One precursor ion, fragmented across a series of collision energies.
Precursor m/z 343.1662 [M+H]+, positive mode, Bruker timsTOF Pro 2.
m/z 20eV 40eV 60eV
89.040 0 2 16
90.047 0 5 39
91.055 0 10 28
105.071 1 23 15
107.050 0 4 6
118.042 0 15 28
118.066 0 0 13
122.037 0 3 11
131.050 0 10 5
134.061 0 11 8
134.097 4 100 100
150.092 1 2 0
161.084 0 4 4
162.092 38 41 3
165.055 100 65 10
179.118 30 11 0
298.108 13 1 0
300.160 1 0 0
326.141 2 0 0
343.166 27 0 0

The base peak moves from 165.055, C9H9O3+, at the lowest energy to 134.097, C9H12N+, at the highest.
fragments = 298.108 C17H16NO4+, 179.118 C10H15N2O+, 165.055 C9H9O3+, 162.092 C10H12NO+, 134.097 C9H12N+, 134.061 C8H8NO+, 131.050 C9H7O+, 122.037 C7H6O2+
formula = C19H22N2O4
smiles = COc1cc(C)cc(C(=O)NCc2ccc(C(=O)N(C)C)cc2)c1O
